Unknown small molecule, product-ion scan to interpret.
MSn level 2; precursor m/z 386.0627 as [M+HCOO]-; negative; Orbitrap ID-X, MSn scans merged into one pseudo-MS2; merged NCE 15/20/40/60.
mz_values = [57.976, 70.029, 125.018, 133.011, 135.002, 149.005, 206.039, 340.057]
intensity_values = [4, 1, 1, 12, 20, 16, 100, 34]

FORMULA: C17H15N3OS2
GROUPS: alcohol; benzene ring; pyridine; thiophene; thiazole
SMILES: CC(O)(CNc1nc2cnccc2s1)c1cc2ccccc2s1
